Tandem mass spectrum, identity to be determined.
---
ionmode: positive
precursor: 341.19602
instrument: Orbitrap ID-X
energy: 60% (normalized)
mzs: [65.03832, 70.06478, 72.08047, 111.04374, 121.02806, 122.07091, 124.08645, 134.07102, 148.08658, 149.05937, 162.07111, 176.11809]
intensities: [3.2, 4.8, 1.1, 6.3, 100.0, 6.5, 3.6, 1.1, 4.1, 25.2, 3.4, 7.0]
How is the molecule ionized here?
[M+H]+
Elemental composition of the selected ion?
C19H25N4O2+
Propose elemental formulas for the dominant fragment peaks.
176.11809 C10H14N3+; 149.05937 C9H9O2+; 121.02806 C7H5O2+
Q: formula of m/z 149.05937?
C9H9O2+
The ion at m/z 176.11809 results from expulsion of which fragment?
C9H11NO2
Suggest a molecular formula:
C19H24N4O2
Annotation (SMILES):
CCOc1ccc(C(=O)NC2CCCN(c3ccc(C)nn3)C2)cc1
